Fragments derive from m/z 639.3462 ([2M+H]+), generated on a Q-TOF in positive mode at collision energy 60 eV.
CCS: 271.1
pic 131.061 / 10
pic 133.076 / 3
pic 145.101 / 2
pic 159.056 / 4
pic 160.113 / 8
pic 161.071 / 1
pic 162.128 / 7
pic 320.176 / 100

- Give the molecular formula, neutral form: C20H21N3O
- Compound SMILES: CC1CC(c2ccccc2)CN1C(=O)Cc1c[nH]c2ncccc12
